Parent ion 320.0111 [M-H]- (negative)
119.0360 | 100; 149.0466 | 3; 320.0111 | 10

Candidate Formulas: C13H9Cl2N5O (-0.1 ppm), C12H8F4NO3P (+1.8 ppm), C9H10ClFN5O3P (-3.1 ppm), C11H7F4N3O2S (-3.5 ppm); 44 CHNOPSFCl formulas within 5 ppm
Formula: C13H9Cl2N5O
Fragments: 149.0466 C6H5N4O-; 119.0360 C5H3N4-
Smiles: O=C(NCc1ccc(Cl)cc1Cl)c1ccc2nncn2n1
Instrument: Orbitrap ID-X
Collision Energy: 20% (normalized)
